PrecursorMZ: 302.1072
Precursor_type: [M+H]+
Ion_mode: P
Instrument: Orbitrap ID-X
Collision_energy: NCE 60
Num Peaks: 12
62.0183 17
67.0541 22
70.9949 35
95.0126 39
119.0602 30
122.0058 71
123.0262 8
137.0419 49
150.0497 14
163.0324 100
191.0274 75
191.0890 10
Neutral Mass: 301.0997
Precursor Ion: C14H16N5OS+
Fragments: 191.0274 C9H7N2OS+, 163.0324 C8H7N2S+
Formula: C14H15N5OS
Smiles: Cc1nc(-n2cccc2)sc1C(=O)NCCn1cccn1
